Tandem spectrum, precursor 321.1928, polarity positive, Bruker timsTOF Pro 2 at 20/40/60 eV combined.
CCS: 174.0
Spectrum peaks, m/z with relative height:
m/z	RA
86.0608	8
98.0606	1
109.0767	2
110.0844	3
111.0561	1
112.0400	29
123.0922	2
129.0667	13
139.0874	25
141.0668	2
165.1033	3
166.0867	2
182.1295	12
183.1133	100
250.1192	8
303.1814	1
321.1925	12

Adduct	[M+H]+
Formula	C16H24N4O3
Smiles	Cc1n[nH]c(C)c1C1COCCN1C(=O)CC(=O)NCC1CC1
